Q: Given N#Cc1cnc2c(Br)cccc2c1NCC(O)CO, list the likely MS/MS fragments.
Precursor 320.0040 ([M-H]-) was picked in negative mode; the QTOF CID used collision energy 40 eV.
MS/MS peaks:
78.9181,"41" Br-
166.0418,"9" C10H4N3-
230.9560,"94" C10H4BrN2-
243.9529,"4" C10H3BrN3-
245.9666,"100" C10H5BrN3-
259.9831,"42" C11H7BrN3-
Ion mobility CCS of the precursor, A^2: 170.9
